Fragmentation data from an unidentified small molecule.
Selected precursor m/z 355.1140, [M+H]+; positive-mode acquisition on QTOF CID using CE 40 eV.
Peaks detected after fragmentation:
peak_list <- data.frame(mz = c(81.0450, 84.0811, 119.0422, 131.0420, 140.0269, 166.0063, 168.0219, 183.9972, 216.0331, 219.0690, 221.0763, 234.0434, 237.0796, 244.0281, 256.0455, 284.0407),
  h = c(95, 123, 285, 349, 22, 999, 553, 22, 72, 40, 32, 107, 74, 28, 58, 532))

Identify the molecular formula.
C16H17ClF2N4O
Functional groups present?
amide, aniline nitrogen, benzene ring, pyrrolidine, imidazole, aryl chloride
Deduced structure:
O=C(c1cc(Cl)ccc1NCc1nccn1C(F)F)N1CCCC1
